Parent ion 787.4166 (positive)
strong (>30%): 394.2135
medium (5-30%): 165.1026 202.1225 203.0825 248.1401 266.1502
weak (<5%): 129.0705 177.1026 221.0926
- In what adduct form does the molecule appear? [2M+H]+
- Formula: C23H27N3O3
- Which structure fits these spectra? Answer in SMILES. CN(C)C(=O)c1cccc(NC(=O)CN2CCOC3(CCc4ccccc43)C2)c1
- Substance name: 3-(2-{2,3-dihydrospiro[indene-1,2'-morpholin]-4'-yl}acetamido)-N,N-dimethylbenzamide
- Instrument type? Bruker timsTOF Pro 2
- Which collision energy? 20/40/60 eV combined
- CCS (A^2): 279.9
